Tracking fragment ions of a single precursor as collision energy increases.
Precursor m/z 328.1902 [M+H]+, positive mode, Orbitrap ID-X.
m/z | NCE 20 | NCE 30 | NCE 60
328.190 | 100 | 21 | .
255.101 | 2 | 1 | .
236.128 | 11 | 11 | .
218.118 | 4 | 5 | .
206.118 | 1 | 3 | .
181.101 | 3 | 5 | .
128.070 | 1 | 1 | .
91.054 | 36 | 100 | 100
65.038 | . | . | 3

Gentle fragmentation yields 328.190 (C20H26NO3+) as the main ion, while stronger fragmentation makes 91.054 (C7H7+) the main ion.
Question: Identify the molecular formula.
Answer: C20H25NO3
Question: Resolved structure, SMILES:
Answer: OCC1CN(Cc2ccccc2)CC(COCc2ccccc2)O1
Question: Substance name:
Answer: ((2R,6S)-4-benzyl-6-(benzyloxymethyl)morpholin-2-yl)methanol
